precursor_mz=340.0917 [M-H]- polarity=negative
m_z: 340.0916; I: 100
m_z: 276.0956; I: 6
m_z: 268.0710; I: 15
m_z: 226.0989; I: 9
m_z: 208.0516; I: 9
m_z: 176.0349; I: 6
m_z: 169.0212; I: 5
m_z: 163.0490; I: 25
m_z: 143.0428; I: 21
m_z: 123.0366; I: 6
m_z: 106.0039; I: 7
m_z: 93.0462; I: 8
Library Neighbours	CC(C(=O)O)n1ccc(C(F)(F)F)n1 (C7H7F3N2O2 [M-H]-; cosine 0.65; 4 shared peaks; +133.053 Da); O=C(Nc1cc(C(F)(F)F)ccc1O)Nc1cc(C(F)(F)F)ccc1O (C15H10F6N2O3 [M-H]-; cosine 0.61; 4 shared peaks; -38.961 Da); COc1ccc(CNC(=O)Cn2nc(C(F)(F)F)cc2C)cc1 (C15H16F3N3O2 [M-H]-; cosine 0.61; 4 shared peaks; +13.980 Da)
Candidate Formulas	C15H14F3N3O3 (+0.7 ppm), C21H15N3S (+0.9 ppm), C11H13F2N9S (+2.1 ppm), C11H21FN3O4PS (+4.5 ppm); 82 CHNOPSFCl formulas within 10 ppm
Formula	C15H14F3N3O3
Fragments	276.0956 C14H12F2N3O-; 268.0710 C12H9F3N3O-; 226.0989 C13H12N3O-; 208.0516 C12H6N3O-; 176.0349 C9H6NO3-; 163.0490 C6H6F3N2-; 143.0428 C6H5F2N2-; 93.0462 C5H5N2-
Rdbe	9
Smiles	C(C)n1ncc(C(=O)NCc2cccc(C(=O)O)c2)c1C(F)(F)F
Instrument	Bruker timsTOF Pro 2
Collision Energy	20/40/60 eV combined
Ccs	174.2
